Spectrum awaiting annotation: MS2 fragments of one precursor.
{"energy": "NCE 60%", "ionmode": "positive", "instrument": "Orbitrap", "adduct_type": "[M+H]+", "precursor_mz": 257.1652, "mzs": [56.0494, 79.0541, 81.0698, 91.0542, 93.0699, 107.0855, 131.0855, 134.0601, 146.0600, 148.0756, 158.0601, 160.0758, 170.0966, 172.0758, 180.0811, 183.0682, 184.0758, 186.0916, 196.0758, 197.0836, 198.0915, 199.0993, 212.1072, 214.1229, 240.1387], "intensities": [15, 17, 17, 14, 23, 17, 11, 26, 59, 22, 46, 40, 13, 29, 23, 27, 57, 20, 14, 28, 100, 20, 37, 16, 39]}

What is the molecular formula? C16H20N2O. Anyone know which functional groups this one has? secondary amine; pyridine; piperidine. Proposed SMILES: CC1=CC2Cc3[nH]c(=O)ccc3C3(C1)NCCCC23. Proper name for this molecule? huperzine b.
